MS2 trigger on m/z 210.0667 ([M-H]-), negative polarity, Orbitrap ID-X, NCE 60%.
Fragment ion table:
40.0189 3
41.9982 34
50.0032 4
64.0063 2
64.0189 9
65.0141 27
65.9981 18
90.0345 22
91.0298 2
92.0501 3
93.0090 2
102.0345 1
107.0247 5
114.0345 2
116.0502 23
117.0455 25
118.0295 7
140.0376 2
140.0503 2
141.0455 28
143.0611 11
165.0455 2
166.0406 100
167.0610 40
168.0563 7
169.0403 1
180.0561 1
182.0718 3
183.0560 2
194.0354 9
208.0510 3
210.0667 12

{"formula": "C12H9N3O", "smiles": "c1(-c2cc(C#N)c(=O)[nH]c2C)ccncc1", "name": "milrinone"}
